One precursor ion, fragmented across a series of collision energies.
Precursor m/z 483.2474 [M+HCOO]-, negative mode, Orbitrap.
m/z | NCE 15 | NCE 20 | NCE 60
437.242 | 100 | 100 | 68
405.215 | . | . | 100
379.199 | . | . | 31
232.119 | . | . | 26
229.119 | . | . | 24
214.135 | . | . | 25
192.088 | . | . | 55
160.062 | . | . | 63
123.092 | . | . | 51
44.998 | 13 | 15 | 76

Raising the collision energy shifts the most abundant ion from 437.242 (C22H29N8O2-) to 405.215 (C21H25N8O-).
Question: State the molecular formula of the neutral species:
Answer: C22H30N8O2
Question: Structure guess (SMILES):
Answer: COCCn1cnc2c(N3CC4CN(C(=O)c5cc(C(C)(C)C)[nH]n5)CC4C3)ncnc21
